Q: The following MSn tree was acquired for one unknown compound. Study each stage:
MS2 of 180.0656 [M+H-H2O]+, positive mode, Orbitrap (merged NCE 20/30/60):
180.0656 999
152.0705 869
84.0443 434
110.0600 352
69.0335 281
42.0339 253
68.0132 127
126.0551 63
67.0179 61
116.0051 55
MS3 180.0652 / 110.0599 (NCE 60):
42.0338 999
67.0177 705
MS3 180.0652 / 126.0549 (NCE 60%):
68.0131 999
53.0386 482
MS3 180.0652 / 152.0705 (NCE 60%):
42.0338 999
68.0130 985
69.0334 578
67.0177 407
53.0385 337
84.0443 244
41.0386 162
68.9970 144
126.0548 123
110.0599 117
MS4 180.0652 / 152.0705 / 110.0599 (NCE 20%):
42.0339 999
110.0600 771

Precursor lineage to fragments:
C9H10NO3+, minus C3H2O2 gives C6H8NO+
C9H10NO3+, minus C3H2O gives C6H8NO2+
C9H10NO3+, minus CO gives C8H10NO2+, minus C2H2O gives C6H8NO+
FORMULA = C9H11NO4
CLASS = Organic acids and derivatives > Carboxylic acids and derivatives
SMILES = Cc1cc(O)cc(=O)n1C(C)C(=O)O
